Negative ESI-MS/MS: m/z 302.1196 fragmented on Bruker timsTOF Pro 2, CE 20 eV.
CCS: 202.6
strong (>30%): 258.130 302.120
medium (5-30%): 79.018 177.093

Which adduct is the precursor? [M-H]-
Assigned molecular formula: C17H18FNO3
Assigned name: 2-({3-[(4-fluorophenyl)methyl]pyrrolidin-1-yl}methyl)furan-3-carboxylic acid
Identify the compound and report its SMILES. O=C(O)c1ccoc1CN1CCC(Cc2ccc(F)cc2)C1
